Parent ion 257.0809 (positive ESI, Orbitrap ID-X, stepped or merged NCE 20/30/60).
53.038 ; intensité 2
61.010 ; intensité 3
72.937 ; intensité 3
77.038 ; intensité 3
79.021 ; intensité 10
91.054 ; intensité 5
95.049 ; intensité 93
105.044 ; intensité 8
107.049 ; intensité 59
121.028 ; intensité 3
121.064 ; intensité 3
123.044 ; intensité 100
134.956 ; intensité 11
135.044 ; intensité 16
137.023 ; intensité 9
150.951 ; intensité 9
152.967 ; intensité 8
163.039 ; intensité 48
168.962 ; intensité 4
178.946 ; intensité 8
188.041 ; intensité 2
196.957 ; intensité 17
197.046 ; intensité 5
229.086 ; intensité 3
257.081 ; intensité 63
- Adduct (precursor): [M+H]+
- exact_mass_neutral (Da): 256.0736
- Which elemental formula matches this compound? C15H12O4
- Assign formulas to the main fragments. 163.039 C9H7O3+; 135.044 C8H7O2+; 123.044 C7H7O2+; 107.049 C7H7O+; 95.049 C6H7O+
- Structurally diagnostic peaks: 91.054 = benzyl/tropylium; 77.038 = phenyl
- Top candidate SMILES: O=C1c2ccc(O)cc2OCC1c1ccc(O)cc1
- Name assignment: s-dihydrodaidzein
- Producer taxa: Pericopsis mooniana, Glycyrrhiza uralensis
